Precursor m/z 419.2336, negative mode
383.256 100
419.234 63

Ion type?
[M+Cl]-
Which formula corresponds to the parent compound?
C21H32N6O
Give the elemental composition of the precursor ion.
C21H32ClN6O-
Major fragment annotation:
383.256 C21H31N6O-
What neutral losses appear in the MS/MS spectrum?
ClH (hydrogen chloride) to 383.256
Deduced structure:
CC(C)CN1CCCC(C(=O)NCC(Nc2ncnn3cccc23)C2CC2)C1
MS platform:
Orbitrap ID-X
CE:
NCE 15%
